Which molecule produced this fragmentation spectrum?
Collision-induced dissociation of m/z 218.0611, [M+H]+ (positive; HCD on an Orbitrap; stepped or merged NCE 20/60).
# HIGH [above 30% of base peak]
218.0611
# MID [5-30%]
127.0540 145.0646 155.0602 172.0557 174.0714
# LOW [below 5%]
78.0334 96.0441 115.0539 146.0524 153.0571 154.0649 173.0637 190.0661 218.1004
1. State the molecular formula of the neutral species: C12H8FNO2
2. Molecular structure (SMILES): c1(F)cc(C(=O)O)ccc1-c1ccncc1
